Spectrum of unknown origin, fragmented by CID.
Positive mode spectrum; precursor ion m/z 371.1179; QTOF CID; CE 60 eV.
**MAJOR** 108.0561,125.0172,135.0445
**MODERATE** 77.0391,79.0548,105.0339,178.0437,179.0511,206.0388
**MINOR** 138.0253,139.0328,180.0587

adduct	[M+H]+
neutral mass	370.1100
formula	C18H18N4O3S
smiles	Cc1nc(-c2cnn(C)c2)sc1C(=O)N(C)Cc1ccc2c(c1)OCO2
name	N-[(1,3-dioxaindan-5-yl)methyl]-N,4-dimethyl-2-(1-methyl-1H-pyrazol-4-yl)-1,3-thiazole-5-carboxamide
